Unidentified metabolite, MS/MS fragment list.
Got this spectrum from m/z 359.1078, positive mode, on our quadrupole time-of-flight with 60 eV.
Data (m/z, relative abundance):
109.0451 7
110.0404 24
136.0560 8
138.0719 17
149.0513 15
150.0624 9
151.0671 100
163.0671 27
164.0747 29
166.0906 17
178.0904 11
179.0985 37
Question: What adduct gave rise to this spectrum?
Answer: [M+H]+
Question: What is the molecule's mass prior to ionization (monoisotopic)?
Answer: 358.0997
Question: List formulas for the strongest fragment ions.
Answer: 179.0985 C10H12FN2+; 164.0747 C9H9FN2+; 151.0671 C8H8FN2+
Question: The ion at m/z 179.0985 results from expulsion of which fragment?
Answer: C8H5ClN2O
Question: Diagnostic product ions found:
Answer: 109.0451 = fluorobenzyl
Question: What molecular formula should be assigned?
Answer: C18H16ClFN4O
Question: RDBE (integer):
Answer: 12
Question: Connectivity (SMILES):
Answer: CN1CCN(Cc2nnc(-c3ccccc3Cl)o2)c2ccc(F)cc21
Question: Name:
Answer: 1-{[5-(2-chlorophenyl)-1,3,4-oxadiazol-2-yl]methyl}-6-fluoro-4-methyl-1,2,3,4-tetrahydroquinoxaline
